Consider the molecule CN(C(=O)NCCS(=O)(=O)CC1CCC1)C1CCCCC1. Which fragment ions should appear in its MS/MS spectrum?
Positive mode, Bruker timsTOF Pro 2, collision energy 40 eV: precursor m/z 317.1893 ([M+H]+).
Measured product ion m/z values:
83.0862 / 100 C6H11+
92.0175 / 8 C2H6NOS+
110.0274 / 7 C2H8NO2S+
140.1076 / 34 C8H14NO+
178.0905 / 24 C7H16NO2S+
CCS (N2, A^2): 177.3
